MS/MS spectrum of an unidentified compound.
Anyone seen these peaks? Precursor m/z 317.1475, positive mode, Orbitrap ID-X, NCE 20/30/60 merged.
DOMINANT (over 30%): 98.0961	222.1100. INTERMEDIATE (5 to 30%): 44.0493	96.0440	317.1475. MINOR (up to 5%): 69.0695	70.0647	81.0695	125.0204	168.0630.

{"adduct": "[M+H]+", "formula": "C15H19F3N2O2", "smiles": "O=C(CCC(F)(F)F)N1CCCC(COc2ccncc2)C1"}
